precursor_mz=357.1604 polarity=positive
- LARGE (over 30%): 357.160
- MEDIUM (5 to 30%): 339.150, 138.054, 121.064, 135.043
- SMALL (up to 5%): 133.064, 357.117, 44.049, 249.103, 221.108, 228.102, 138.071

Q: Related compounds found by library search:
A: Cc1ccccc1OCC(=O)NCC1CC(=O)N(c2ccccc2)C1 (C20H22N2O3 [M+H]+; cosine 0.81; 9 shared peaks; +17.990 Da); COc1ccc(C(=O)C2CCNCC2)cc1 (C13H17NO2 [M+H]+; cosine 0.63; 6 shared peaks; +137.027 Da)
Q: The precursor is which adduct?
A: [M+H]+
Q: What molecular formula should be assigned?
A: C20H21FN2O3
Q: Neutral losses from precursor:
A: H2O (water) to 339.150
Q: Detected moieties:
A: amide; lactam; benzene ring; aryl fluoride
Q: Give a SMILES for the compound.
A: Cc1ccc(OCC(=O)NCC2CC(=O)N(c3ccc(F)cc3)C2)cc1
Q: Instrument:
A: Orbitrap ID-X
Q: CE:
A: NCE 20%
